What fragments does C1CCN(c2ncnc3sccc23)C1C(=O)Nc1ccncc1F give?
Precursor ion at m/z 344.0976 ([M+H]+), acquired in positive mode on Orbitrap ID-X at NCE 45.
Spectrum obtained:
MZ	Relative intensity
177.0357	5.2
204.0236	2.8
204.0592	100.0
205.0671	2.6
232.0544	24.3
